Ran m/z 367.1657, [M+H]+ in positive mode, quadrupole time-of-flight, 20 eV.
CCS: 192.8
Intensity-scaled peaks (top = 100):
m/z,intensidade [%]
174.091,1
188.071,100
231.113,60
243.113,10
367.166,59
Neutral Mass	366.1580
Precursor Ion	C21H23N2O4+
Fragments	243.113 C14H15N2O2+, 231.113 C13H15N2O2+, 188.071 C11H10NO2+
Formula	C21H22N2O4
Groups	amide, lactam, methoxy, benzene ring
Smiles	COc1ccc2c(c1)OCCN(C(=O)c1ccc3c(c1)NC(=O)C3(C)C)C2
